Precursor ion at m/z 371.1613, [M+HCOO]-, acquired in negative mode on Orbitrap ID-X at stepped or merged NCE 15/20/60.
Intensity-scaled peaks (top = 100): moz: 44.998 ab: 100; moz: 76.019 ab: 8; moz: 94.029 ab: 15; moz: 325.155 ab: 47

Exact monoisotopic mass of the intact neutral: 326.1630. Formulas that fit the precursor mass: C19H22N2O3 (+0.2 ppm), C10H24FN6O3P (-0.2 ppm), C11H26N4O5S (+2.2 ppm), C12H28ClN4O2P (-2.3 ppm), C14H22F4N2O2 (+4.2 ppm); 20 CHNOPSFCl formulas within 5 ppm. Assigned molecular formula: C19H22N2O3. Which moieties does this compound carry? amide; benzene ring; pyridine. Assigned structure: CC(NC(=O)c1ccc(OC2CCOCC2)nc1)c1ccccc1. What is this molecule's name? 6-(oxan-4-yloxy)-N-(1-phenylethyl)pyridine-3-carboxamide.
